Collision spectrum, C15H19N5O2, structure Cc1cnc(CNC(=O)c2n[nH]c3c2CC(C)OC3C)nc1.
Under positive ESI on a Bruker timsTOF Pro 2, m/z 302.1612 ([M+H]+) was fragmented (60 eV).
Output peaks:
<pre>
- 67.018=5
- 77.039=15
- 80.050=15
- 95.061=5
- 107.061=17
- 124.088=5
- 135.056=100
- 179.082=8
</pre>
Ion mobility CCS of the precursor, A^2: 175.2
